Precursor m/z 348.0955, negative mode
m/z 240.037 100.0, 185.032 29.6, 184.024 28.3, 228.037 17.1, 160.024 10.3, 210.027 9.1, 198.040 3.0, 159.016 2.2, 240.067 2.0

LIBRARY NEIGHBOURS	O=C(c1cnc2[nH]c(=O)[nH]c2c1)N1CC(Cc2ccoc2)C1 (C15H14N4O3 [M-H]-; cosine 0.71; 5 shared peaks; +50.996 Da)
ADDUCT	[M-H]-
FORMULA	C17H14F3N3O2
FRAGMENTS	210.027 C9H3F3N3-, 185.032 C8H4F3N2-, 184.024 C8H3F3N2-
SMILES	O=C(NCCc1ccc(O)cc1)c1ccc2nc(C(F)(F)F)[nH]c2c1
NAME	N-[2-(4-hydroxyphenyl)ethyl]-2-(trifluoromethyl)-1H-benzimidazole-6-carboxamide
INSTRUMENT	Orbitrap ID-X
COLLISION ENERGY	60% (normalized)
